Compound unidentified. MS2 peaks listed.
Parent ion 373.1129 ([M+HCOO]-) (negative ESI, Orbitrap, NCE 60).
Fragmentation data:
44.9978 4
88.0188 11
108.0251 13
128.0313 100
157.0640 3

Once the [M+HCOO]- adduct is accounted for, M = 373.1129 - 44.9982 = 328.1147 Da.
Only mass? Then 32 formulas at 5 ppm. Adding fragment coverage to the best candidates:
C14H15F3N4O2 0.0 ppm, 100%
C17H17FN4S -3.3 ppm, 100%
C17H14F2N4O +3.4 ppm, 100%
No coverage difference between C17H14F2N4O and C14H15F3N4O2 was observed; formula = C17H14F2N4O (+3.4 ppm, RDBE 12).
Consistent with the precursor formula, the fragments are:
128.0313 C6H4F2N-, loss of C12H11N3O3
108.0251 C6H3FN-, loss of C12H12FN3O3
88.0188 C6H2N-, loss of C12H13F2N3O3
Candidate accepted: Cn1ncc(NC(=O)Nc2ccc(F)cc2F)c1-c1ccccc1, C17H14F2N4O.
